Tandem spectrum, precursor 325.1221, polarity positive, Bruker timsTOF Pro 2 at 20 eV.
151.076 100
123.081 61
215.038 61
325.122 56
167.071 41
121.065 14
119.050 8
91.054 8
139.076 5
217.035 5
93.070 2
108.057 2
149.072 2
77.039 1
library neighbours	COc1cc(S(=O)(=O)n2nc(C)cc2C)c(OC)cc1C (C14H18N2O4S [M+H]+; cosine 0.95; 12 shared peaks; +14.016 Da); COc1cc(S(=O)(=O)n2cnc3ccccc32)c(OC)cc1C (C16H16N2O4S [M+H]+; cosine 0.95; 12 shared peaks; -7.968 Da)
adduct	[M+H]+
formula	C15H20N2O4S
smiles	COc1cc(S(=O)(=O)n2ccnc2C(C)C)c(OC)cc1C
